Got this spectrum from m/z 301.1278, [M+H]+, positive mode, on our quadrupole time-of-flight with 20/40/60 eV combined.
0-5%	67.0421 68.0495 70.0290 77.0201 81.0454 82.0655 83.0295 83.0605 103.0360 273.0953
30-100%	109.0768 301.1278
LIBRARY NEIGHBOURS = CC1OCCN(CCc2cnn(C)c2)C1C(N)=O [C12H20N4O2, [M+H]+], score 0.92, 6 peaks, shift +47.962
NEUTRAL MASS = 300.1198
CANDIDATE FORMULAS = C13H15F3N4O (+2.4 ppm), C13H23F3S2 (+4.0 ppm), C18H20O2S (+7.1 ppm), C8H22ClN6O2P (-8.4 ppm); 38 CHNOPSFCl formulas within 10 ppm
FORMULA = C13H15F3N4O
FRAGMENTS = 273.0953 C11H12F3N4O+, 83.0605 C4H7N2+
SMILES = CC(c1cnn(C)c1)c1nc(C2(C(F)(F)F)CCC2)no1
NAME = 5-[1-(1-methyl-1H-pyrazol-4-yl)ethyl]-3-[1-(trifluoromethyl)cyclobutyl]-1,2,4-oxadiazole
